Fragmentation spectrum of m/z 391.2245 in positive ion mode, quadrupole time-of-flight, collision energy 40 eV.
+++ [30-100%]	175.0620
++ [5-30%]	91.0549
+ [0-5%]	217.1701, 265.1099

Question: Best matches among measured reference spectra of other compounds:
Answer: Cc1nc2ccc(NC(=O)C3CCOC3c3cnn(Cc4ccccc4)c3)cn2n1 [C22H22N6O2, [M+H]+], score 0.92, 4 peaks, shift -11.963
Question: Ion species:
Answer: [M+H]+
Question: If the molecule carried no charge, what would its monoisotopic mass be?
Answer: 390.2168
Question: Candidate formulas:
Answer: C22H26N6O (+1.1 ppm), C17H34F3O4P (+6.5 ppm), C14H33F2N4O4P (-9.0 ppm); 63 CHNOPSFCl formulas within 10 ppm
Question: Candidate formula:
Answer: C22H26N6O
Question: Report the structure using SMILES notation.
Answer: Cc1nc2ccc(NC(=O)N3CCC4(CCN(Cc5ccccc5)C4)C3)cn2n1
Question: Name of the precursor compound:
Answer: 7-benzyl-N-{2-methyl-[1,2,4]triazolo[1,5-a]pyridin-6-yl}-2,7-diazaspiro[4.4]nonane-2-carboxamide
